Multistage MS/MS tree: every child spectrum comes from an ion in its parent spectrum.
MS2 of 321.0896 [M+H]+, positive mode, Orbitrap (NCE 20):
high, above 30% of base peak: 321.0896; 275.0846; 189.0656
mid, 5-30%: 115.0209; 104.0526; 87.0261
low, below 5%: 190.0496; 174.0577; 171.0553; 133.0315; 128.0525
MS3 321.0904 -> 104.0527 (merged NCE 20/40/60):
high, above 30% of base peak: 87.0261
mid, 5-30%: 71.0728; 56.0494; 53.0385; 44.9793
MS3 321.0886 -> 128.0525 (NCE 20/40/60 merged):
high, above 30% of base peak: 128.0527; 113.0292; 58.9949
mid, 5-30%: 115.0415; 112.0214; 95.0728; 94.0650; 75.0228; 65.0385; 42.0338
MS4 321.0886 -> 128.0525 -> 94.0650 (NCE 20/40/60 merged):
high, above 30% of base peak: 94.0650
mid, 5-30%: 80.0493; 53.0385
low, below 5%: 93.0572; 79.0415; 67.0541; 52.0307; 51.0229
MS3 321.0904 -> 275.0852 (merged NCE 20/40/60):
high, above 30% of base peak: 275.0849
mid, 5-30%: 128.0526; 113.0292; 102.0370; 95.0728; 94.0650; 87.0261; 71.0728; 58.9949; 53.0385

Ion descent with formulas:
C15H17N2O4S+ -(C11H7NO4)-> C4H10NS+
C15H17N2O4S+ -(C9H7NO4)-> C6H10NS+ -(H2S)-> C6H8N+
C15H17N2O4S+ -(CH2O2)-> C14H15N2O2S+
{"formula": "C15H16N2O4S", "smiles": "N1C(CN2C(=O)c3ccccc3C2=O)SC(C)(C)C1C(=O)O", "name": "2-[(1,3-dioxo-1,3-dihydro-2H-isoindol-2-yl)methyl]-5,5-dimethyl-1,3-thiazolidine-4-carboxylic acid"}
